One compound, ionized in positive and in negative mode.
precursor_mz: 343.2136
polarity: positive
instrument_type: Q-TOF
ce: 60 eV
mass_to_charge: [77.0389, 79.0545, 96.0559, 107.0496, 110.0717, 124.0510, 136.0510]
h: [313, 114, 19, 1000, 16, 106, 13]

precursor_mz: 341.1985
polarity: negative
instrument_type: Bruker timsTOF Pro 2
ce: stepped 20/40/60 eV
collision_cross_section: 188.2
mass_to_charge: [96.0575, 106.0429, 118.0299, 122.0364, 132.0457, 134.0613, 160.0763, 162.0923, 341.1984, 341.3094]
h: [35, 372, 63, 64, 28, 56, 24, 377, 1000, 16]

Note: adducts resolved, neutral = 342.2063 from 343.2136 as [M+H]+, 342.2058 from 341.1985 as [M-H]-.
Q: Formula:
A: C19H26N4O2
Q: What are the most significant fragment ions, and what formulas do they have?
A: from the [M+H]+ precursor, 124.0510 C5H6N3O+, 107.0496 C7H7O+, 79.0545 C6H7+, 77.0389 C6H5+
Q: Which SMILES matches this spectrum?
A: O=C(Nc1cc(C)nn1C(C)(C)C)N(Cc1cccc(O)c1)C1CC1
